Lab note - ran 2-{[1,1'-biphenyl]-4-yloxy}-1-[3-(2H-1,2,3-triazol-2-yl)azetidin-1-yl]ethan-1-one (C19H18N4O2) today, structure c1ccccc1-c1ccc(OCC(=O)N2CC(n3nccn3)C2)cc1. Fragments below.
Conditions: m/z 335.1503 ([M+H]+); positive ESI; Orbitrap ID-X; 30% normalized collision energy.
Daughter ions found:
183.0807=1.000 [C13H11O+]
125.0822=0.613 [C5H9N4+]
170.0727=0.395 [C12H10O+]
137.0822=0.375 [C6H9N4+]
68.0493=0.360 [C4H6N+]
155.0856=0.240 [C12H11+]
56.0494=0.237 [C3H6N+]
97.0522=0.200 [C5H7NO+]
70.0399=0.156 [C2H4N3+]
166.0849=0.123 [C7H10N4O+]
335.1500=0.092 [C19H19N4O2+]
96.0555=0.052 [C4H6N3+]
